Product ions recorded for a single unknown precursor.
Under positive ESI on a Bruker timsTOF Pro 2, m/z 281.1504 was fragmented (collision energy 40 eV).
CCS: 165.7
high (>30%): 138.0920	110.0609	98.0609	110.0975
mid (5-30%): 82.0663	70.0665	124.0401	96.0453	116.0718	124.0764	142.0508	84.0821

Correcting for [M+H]+, the parent compound comes out at 281.1504 - 1.0073 = 280.1431 Da.
Searched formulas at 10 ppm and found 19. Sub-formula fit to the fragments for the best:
C14H20N2O4 +2.9 ppm, 100%
C12H17FN6O -5.9 ppm, 93%
C8H21N6O3P +6.6 ppm, 96%
Fragment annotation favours C14H20N2O4, with a +2.9 ppm error and RDBE of 6.
Proposed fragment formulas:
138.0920 C8H12NO+, loss of C6H9NO3
124.0401 C6H6NO2+, loss of C8H15NO2
110.0975 C7H12N+, loss of C7H9NO4
110.0609 C6H8NO+, loss of C8H13NO3
98.0609 C5H8NO+, loss of C9H13NO3
82.0663 C5H8N+, loss of C9H13NO4
70.0665 C4H8N+, loss of C10H13NO4; pyrrolinium (proline/pyrrolidine immonium)
Assigned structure CCc1noc(CC)c1CC(=O)N1CCC(C(=O)O)C1; molecular formula C14H20N2O4.
